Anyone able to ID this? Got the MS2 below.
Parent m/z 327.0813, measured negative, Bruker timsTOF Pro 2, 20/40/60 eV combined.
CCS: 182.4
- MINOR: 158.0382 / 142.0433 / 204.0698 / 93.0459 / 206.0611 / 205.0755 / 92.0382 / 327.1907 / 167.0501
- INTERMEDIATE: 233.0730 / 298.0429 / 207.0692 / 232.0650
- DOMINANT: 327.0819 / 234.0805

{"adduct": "[M-H]-", "neutral_mass": "328.0882", "precursor_ion": "C17H15N2O3S-", "fragments": "298.0429 C15H10N2O3S-, 142.0433 C10H6O-", "formula": "C17H16N2O3S", "rdbe": "11", "groups": "sulfonamide, benzene ring, pyridine", "smiles": "CCOc1ccc2cc(S(=O)(=O)Nc3ccncc3)ccc2c1"}
